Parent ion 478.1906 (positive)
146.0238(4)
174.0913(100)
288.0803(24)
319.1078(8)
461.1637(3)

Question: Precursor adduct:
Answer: [M+H]+
Question: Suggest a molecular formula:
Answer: C25H27N5O3S
Question: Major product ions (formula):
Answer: 319.1078 C19H15N2O3+; 288.0803 C14H14N3O2S+; 174.0913 C11H12NO+; 146.0238 C8H4NO2+
Question: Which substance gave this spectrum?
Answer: N-(3-{[2-(5-METHOXY-1H-INDOL-3-YL)ETHYL]CARBAMOYL}PHENYL)-5-(2-METHYLPROPYL)-1,3,4-THIADIAZOLE-2-CARBOXAMIDE
Question: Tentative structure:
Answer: COc1ccc2[nH]cc(CCNC(=O)c3cccc(NC(=O)c4nnc(CC(C)C)s4)c3)c2c1
Question: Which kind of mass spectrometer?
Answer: Orbitrap ID-X
Question: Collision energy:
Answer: NCE 30
